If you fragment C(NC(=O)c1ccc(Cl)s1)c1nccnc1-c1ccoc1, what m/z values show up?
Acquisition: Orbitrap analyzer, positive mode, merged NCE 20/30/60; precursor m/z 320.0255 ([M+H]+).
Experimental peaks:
strong (>30%): 159.0553 [C9H7N2O+] 144.9508 [C5H2ClOS+]
medium (5-30%): 320.0256 [C14H11ClN3O2S+] 131.0602 [C8H7N2+]
weak (<5%): 202.0613 [C10H8N3O2+] 116.9557 [C4H2ClS+] 72.9837
